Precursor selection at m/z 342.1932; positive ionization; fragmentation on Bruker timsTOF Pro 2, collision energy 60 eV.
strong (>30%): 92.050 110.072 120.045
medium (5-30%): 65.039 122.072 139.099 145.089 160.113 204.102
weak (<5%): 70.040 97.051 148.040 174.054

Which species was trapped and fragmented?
[M+H]+
Formula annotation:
C18H23N5O2
What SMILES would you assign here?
CC(C)(C)C(=O)Nc1ccccc1C(=O)NCc1nncn1C1CC1
